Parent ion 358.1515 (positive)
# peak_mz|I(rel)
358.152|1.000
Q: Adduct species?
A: [M+Na]+
Q: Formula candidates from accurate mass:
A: C15H21F4N3O (+0.6 ppm), C10H19F2N9O2 (-2.1 ppm), C20H21N3O2 (-3.3 ppm), C13H26F4NO2P (-4.3 ppm); 18 CHNOPSFCl formulas within 5 ppm
Q: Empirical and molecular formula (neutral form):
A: C20H21N3O2
Q: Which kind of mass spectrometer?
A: Orbitrap ID-X
Q: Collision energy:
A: stepped or merged NCE 20/45/60
